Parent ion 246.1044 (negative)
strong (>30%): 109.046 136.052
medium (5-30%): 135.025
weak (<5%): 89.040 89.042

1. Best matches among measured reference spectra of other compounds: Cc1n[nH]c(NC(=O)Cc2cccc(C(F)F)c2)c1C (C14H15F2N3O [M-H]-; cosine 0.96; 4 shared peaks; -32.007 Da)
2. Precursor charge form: [M-H]-
3. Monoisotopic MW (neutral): 247.1121
4. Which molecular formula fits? C13H14FN3O
5. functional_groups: amide, benzene ring, pyrazole, aryl fluoride
6. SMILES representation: Cc1n[nH]c(NC(=O)Cc2cccc(F)c2)c1C
7. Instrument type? Bruker timsTOF Pro 2
8. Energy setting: 40 eV
9. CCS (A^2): 159.2
